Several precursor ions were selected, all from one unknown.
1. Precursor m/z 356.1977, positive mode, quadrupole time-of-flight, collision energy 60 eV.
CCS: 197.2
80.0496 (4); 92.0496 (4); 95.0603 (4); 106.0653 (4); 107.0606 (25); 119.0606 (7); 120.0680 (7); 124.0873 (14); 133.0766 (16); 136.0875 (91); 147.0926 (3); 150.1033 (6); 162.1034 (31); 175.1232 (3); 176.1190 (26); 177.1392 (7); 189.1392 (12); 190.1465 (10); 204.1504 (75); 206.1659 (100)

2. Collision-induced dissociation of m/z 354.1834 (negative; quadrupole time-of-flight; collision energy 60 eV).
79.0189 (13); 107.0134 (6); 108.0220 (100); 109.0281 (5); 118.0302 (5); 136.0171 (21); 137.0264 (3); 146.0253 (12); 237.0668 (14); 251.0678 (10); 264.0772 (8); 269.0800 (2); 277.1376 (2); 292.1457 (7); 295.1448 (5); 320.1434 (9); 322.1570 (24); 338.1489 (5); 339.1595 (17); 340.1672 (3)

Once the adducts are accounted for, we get 355.1904 from 356.1977 as [M+H]+, 355.1907 from 354.1834 as [M-H]-.
Question: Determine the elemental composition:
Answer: C20H25N3O3
Question: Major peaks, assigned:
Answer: from the [M-H]- precursor, 339.1595 C19H21N3O3-, 322.1570 C19H20N3O2-, 237.0668 C14H9N2O2-, 146.0253 C8H4NO2-, 79.0189 C5H3O-
Question: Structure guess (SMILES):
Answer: COc1ccc(O)c(C(=O)NCc2ccc(N3CCC(C)CC3)nc2)c1
